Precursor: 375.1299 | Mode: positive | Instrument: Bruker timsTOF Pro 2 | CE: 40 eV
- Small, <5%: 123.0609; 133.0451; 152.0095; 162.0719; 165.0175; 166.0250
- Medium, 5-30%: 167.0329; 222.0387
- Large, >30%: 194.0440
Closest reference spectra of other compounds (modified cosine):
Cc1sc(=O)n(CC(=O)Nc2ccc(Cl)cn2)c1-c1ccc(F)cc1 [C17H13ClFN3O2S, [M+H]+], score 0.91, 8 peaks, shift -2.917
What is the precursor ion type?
[M+H]+
Assigned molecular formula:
C18H19FN4O2S
Write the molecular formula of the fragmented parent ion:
C18H20FN4O2S+
Predicted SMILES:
CCc1nn(C)cc1NC(=O)Cn1c(-c2ccc(F)cc2)c(C)sc1=O
